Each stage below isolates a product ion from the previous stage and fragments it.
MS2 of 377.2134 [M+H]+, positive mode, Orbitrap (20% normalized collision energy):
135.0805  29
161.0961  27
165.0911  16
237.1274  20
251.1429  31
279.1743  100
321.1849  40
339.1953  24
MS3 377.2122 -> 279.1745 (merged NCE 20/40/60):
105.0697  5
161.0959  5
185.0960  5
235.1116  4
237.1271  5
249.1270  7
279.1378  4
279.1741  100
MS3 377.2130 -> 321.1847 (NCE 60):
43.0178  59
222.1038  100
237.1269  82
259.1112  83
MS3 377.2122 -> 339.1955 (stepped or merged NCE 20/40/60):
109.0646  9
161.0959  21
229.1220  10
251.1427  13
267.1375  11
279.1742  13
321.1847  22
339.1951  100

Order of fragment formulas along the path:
C22H30FO4+ -(C2H7FO3)-> C20H23O+
C22H30FO4+ -(FH5O2)-> C22H25O2+
C22H30FO4+ -(FH3O)-> C22H27O3+
FORMULA: C22H29FO4
NAME: fluorometholone
SMILES: CC(=O)C1(O)CCC2C3CC(C)C4=CC(=O)C=CC4(C)C3(F)C(O)CC21C
